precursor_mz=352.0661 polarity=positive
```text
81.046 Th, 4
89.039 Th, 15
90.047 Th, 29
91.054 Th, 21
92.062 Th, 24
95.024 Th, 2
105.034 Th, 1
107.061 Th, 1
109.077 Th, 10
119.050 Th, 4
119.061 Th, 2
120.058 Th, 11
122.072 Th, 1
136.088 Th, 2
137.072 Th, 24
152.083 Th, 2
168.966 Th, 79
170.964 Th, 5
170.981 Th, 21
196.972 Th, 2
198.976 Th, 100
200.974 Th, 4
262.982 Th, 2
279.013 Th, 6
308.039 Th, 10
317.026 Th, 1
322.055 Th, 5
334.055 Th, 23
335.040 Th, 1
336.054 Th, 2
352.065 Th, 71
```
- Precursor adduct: [M+H]+
- Which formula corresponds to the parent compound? C15H18BrN3O2
- Note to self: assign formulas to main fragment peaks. 198.976 C8H8BrO+; 168.966 C7H6Br+; 90.047 C7H6+
- Connectivity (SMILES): COc1c(Br)cccc1CNC1CCOC1c1ccn[nH]1
- Which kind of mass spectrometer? Bruker timsTOF Pro 2
- Energy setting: stepped 20/40/60 eV
- CCS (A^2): 170.9
